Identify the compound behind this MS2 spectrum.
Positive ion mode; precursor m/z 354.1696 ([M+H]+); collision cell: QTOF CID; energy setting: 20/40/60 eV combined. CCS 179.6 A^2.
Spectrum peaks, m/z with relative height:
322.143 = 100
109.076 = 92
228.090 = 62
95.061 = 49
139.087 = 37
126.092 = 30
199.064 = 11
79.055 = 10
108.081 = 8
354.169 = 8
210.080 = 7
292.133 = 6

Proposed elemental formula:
C16H24ClN5O2
Give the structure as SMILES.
COCn1ncc(C)c1CNC1CC(Cn2cc(Cl)cn2)CC1O
